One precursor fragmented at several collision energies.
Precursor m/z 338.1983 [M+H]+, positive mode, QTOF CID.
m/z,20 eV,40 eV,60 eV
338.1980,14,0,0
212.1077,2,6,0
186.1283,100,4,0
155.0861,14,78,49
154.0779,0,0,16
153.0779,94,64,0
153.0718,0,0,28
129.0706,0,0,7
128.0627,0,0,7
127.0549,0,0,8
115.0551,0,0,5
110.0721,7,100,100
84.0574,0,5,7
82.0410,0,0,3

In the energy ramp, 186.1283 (C13H16N+) starts as the base peak and 110.0721 (C5H8N3+) ends as it.
1. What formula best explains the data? C19H23N5O
2. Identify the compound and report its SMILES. CC(NC(=O)N(C)CCc1cccc2ccccc12)c1nncn1C
